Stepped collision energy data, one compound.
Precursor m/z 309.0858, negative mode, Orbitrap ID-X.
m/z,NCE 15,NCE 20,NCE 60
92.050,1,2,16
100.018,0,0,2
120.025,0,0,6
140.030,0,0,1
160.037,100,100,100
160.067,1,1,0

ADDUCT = [M-H]-
FORMULA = C15H13F3N2O2
SMILES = O=C(Nc1cccc(C(F)(F)F)c1)OCCc1ccccn1
NAME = 2-(2-pyridinyl)ethyl 3-(trifluoromethyl)phenylcarbamate
